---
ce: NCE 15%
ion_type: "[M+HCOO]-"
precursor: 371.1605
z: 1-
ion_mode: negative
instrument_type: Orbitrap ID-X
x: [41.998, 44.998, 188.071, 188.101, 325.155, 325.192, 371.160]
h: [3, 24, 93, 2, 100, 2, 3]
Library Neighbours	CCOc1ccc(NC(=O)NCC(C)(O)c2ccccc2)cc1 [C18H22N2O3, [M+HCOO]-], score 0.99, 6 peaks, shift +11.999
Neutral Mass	326.1630
Candidate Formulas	C19H22N2O3 (-2.3 ppm), C10H24FN6O3P (-2.6 ppm), C11H24ClFN6O2 (-3.2 ppm), C12H22N8OS (-4.4 ppm), C12H27N2O6P (+5.0 ppm); 19 CHNOPSFCl formulas within 5 ppm
Formula	C19H22N2O3
Smiles	CCOc1ccc(NC(=O)NCC2(O)Cc3ccccc3C2)cc1
